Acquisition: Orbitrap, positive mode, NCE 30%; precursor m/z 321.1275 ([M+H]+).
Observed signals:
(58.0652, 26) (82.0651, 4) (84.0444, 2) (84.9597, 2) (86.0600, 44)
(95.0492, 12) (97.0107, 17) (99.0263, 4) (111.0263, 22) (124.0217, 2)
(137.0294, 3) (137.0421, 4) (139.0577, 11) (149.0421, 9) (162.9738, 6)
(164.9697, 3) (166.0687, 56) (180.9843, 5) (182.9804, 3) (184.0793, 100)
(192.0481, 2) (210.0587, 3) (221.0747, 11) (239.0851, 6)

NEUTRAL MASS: 320.1195
PRECURSOR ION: C16H21N2O3S+
FRAGMENTS: 184.0793 C9H14NOS+; 166.0687 C9H12NS+; 111.0263 C6H7S+; 86.0600 C4H8NO+; 58.0652 C3H8N+
FORMULA: C16H20N2O3S
RDBE: 8
GROUPS: urea, morpholine, furan, thiophene
SMILES: CC1CN(C(=O)NCCc2ccco2)CC(c2ccsc2)O1
